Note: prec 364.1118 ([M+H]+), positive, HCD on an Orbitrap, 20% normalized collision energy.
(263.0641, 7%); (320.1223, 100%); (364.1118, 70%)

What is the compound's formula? C17H18FN3O3S
Best-matching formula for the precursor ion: C17H19FN3O3S+
Losses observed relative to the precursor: CO2 (carbon dioxide) to 320.1223
Class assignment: Organoheterocyclic compounds > Quinolines and derivatives > Quinoline carboxylic acids
Q: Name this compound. Rufloxacin
Give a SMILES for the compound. CN1CCN(c2c(F)cc3c(=O)c(C(=O)O)cn4c3c2SCC4)CC1
